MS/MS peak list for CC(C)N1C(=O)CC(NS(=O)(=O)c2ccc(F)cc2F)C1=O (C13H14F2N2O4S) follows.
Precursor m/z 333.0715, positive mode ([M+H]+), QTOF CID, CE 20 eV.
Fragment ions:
mz,intensity,formula
176.982,999,C6H3F2O2S+
333.071,828,C13H15F2N2O4S+
160.988,767,
98.024,488,C4H4NO2+
291.027,171,C10H9F2N2O4S+
220.026,159,
140.071,148,C7H10NO2+
291.021,113,
263.029,67,C9H9F2N2O3S+
140.074,55,
239.034,39,
141.069,36,
129.016,35,
238.034,33,
221.025,33,
222.019,31,
238.041,27,
80.014,26,
273.014,24,C10H7F2N2O3S+
151.084,23,
Collision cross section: 168.3
